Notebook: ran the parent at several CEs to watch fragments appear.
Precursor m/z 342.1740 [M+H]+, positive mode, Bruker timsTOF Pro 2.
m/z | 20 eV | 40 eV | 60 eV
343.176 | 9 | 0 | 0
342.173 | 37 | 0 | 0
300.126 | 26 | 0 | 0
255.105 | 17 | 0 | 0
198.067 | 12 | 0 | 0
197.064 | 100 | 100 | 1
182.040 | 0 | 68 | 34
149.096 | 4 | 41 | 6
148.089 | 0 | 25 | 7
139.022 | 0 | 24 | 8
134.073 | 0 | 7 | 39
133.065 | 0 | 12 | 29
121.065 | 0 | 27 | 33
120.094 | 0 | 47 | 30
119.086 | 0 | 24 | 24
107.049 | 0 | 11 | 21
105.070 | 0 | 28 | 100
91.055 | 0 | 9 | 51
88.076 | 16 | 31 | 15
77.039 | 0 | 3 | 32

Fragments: 300.126 C14H22NO4S+, 255.105 C13H19O3S+, 197.064 C10H13O2S+, 182.040 C9H10O2S+, 149.096 C10H13O+, 148.089 C10H12O+, 120.094 C9H12+, 119.086 C9H11+
Formula: C17H27NO4S
Smiles: CCCOc1cc(C)c(C(C)C)cc1S(=O)(=O)N1CCOCC1
